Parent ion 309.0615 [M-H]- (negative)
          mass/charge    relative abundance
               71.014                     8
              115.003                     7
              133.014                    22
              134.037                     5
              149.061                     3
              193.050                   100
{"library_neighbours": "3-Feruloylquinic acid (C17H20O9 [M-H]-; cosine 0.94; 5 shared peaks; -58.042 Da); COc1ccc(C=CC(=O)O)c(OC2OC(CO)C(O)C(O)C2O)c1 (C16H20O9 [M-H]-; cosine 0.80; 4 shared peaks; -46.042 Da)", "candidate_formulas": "C14H14O8 (-0.3 ppm), C11H14F3N2O3P (-2.1 ppm), C12H14ClF3N2O2 (-2.6 ppm), C11H15FO9 (-4.0 ppm); 33 CHNOPSFCl formulas within 5 ppm", "formula": "C14H14O8", "np_class": "Shikimates and Phenylpropanoids; Phenylpropanoids (C6-C3)", "groups": "carboxylic acid, ester, phenol, methoxy, benzene ring", "smiles": "COc1cc(C=CC(=O)OC(CC(=O)O)C(=O)O)ccc1O", "name": "feruloyl malate", "main_genus": "Vicia", "instrument": "Orbitrap ID-X", "collision_energy": "20% (normalized)"}
